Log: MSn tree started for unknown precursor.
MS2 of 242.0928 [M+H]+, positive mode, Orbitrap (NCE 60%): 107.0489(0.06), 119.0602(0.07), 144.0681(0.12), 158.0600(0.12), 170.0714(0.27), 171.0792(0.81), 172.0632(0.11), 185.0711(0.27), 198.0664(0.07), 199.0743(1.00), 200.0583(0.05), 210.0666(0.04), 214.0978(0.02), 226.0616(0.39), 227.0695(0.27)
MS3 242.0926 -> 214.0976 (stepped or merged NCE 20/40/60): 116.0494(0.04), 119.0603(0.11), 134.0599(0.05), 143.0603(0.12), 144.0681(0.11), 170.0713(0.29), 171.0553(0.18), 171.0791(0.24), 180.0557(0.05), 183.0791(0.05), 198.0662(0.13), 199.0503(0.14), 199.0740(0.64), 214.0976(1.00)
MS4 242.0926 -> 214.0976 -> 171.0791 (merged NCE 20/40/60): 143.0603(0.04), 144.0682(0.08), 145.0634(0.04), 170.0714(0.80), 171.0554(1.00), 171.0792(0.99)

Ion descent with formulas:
C13H12N3O2+ -(CO)-> C12H12N3O+ -(C2H3O)-> C10H9N3+
formula: C13H11N3O2
class: Organoheterocyclic compounds > Indoles and derivatives > Indolines
smiles: COc1ccc2c(c1)C(=Cc1cnc[nH]1)C(=O)N2
